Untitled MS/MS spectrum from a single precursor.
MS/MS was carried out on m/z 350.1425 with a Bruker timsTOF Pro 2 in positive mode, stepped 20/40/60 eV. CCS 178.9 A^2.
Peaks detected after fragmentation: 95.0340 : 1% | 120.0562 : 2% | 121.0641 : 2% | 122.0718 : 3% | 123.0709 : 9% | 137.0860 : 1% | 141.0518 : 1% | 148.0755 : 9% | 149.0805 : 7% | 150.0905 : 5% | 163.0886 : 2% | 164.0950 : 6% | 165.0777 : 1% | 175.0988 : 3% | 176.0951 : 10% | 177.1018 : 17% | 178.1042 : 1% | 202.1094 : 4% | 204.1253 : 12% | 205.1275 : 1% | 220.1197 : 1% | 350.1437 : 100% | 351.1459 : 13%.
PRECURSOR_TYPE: [M+H]+
Computed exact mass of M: 349.1350
Q: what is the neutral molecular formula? C16H17F2N5O2
What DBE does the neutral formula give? 10
Which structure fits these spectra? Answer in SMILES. CCc1cc(NCC(O)COc2ccc(F)c(F)c2)n2ncnc2n1
